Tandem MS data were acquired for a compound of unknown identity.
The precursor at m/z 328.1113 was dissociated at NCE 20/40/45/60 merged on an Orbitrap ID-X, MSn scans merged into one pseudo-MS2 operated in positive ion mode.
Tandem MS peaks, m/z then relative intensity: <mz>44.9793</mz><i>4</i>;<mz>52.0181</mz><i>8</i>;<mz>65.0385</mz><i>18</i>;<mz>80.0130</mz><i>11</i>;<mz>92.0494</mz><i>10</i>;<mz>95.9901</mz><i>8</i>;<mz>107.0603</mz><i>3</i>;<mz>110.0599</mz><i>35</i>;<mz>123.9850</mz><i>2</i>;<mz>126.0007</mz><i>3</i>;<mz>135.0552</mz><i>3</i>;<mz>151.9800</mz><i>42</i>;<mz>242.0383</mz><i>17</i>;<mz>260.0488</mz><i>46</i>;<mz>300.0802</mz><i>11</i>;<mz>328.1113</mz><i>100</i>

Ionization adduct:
[M+H]+
Neutral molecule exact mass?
327.1041
Assign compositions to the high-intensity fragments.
300.0802 C15H14N3O2S+; 260.0488 C12H10N3O2S+; 242.0383 C12H8N3OS+; 151.9800 C6H2NO2S+; 92.0494 C6H6N+
Assignment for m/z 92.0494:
C6H6N+
Molecular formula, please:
C17H17N3O2S
Translate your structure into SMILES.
O=c1c2sccc2n(CC2CCC2)c(=O)n1Cc1ccccn1
